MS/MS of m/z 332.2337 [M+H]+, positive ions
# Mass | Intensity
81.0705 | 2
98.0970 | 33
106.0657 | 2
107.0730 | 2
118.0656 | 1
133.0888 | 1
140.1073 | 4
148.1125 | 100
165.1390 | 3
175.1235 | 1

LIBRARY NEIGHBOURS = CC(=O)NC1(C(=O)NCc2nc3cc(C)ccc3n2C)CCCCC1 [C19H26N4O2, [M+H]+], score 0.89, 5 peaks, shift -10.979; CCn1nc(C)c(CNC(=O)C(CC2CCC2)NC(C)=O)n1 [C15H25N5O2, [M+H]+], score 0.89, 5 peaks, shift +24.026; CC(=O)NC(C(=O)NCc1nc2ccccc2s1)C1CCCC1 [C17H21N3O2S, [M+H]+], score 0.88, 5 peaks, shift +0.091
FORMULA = C19H29N3O2
FRAGMENTS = 165.1390 C10H17N2+; 148.1125 C10H14N+; 140.1073 C8H14NO+; 98.0970 C6H12N+
SMILES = CC(=O)NC(CC1CCC1)C(=O)NCC(C)(C)c1ncccc1C
INSTRUMENT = Bruker timsTOF Pro 2
COLLISION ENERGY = 40 eV
CCS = 182.2
